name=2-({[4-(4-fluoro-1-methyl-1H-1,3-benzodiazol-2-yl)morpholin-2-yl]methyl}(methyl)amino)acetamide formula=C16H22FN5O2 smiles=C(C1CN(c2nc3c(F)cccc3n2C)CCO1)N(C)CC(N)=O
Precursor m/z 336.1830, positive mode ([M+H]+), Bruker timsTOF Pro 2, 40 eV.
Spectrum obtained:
150.0591 21 C8H7FN2+
151.0646 25 C8H8FN2+
192.0935 509 C10H11FN3+
202.0777 48 C11H9FN3+
204.0934 57 C11H11FN3+
220.0883 43 C11H11FN3O+
246.1041 40 C13H13FN3O+
248.1199 999 C13H15FN3O+
Ion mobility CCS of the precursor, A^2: 172.1
